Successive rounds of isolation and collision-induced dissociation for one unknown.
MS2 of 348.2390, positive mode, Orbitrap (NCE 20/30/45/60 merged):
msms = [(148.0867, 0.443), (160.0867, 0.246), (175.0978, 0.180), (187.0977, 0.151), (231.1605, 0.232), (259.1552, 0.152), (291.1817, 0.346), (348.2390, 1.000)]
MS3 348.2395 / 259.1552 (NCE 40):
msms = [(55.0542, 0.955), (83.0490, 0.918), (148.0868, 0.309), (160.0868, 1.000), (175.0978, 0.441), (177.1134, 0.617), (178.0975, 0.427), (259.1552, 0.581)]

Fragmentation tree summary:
C18H30N5O2+, minus C4H11NO gives C14H19N4O+
1. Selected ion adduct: [M+H]+
2. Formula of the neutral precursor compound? C18H29N5O2
3. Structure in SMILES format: CCC(C)(OC)C(=O)N1CCc2nc(N3CCN(C)CC3)ncc2C1
